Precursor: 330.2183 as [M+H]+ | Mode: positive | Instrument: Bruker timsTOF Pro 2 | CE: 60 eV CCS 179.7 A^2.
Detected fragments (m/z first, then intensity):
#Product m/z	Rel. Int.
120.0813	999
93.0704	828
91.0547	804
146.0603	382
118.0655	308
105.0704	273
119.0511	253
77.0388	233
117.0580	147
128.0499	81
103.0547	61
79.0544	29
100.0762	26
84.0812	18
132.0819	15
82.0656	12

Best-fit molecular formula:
C19H27N3O2
Can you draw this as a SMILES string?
O=C(NCc1ccccc1CN1CCCC1CO)NC1CC=CC1
